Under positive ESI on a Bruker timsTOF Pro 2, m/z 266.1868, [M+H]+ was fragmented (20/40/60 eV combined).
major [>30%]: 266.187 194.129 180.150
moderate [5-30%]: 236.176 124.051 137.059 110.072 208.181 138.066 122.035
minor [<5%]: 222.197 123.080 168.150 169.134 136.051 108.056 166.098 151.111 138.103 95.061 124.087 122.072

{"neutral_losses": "CH2O (formaldehyde) to 236.176", "formula": "C14H23N3O2", "name": "N-[3-(2,2-dimethylpropyl)-1-methyl-1H-pyrazol-5-yl]-3-methyloxetane-3-carboxamide", "smiles": "Cn1nc(CC(C)(C)C)cc1NC(=O)C1(C)COC1"}
